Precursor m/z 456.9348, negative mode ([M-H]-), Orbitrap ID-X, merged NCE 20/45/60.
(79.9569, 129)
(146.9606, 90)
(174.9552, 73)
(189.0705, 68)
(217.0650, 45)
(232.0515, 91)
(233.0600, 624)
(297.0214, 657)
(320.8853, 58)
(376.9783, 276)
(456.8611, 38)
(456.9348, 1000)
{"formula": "C16H10O10S3", "precursor_ion": "C16H9O10S3-", "fragments": "376.9783 C16H9O7S2-; 297.0214 C16H9O4S-; 79.9569 O3S-", "neutral_losses": "O3S (sulfur trioxide) to 376.9783", "diagnostic_ions": "79.9569 = SO3 radical anion", "groups": "phenol, sulfonic acid, benzene ring", "smiles": "O=S(=O)(O)c1cc(O)c2ccc3c(S(=O)(=O)O)cc(S(=O)(=O)O)c4ccc1c2c34", "name": "8-Hydroxypyrene-1,3,6-trisulfonic acid"}
